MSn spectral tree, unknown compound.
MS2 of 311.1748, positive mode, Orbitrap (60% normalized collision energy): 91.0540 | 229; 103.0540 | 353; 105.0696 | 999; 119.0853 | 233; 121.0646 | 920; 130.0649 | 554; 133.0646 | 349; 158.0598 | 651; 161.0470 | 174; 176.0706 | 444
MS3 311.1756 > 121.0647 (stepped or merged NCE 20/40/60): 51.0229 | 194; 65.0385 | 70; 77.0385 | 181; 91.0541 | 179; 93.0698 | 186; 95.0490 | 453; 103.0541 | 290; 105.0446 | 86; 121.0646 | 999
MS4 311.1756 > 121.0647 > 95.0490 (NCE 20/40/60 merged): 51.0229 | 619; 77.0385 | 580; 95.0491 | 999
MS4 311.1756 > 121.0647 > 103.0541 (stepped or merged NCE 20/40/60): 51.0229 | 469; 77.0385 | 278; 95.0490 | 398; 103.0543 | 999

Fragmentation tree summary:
C19H23N2O2+ -(C11H14N2O)-> C8H9O+ -(C2H2)-> C6H7O+
C19H23N2O2+ -(C11H14N2O)-> C8H9O+ -(H2O)-> C8H7+
Q: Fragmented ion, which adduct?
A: [M+H]+
Q: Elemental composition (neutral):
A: C19H22N2O2
Q: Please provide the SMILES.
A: Cc1cccc(CCNC(=O)N2CCc3ccc(O)cc3C2)c1
